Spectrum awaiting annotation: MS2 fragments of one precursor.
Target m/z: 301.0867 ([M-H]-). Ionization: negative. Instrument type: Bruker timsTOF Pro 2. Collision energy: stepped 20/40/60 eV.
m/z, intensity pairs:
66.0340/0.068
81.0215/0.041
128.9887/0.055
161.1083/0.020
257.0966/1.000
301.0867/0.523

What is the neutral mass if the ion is [M-H]-? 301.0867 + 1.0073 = 302.0940 Da.
My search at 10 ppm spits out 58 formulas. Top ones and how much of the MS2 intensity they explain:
C12H18N2O5S +1.1 ppm, 100%
C11H16FN4O3P -1.4 ppm, 100%
C14H15N4O2P +2.4 ppm, 100%
C7H13F3N6O4 -3.5 ppm, 100%
C9H16F2N2O7 +4.7 ppm, 100%
C12H18N2O5S or C14H15N4O2P? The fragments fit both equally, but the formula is C12H18N2O5S (+1.1 ppm, RDBE 5).
Annotated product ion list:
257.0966 C11H17N2O3S-, loss of carbon dioxide (CO2)
128.9887 C4H3NO2S-, loss of C8H14NO3
66.0340 C4H4N-, loss of C8H13NO5S
ID: COCCC1(CNS(=O)(=O)c2c[nH]c(C(=O)O)c2)CC1  FORMULA: C12H18N2O5S
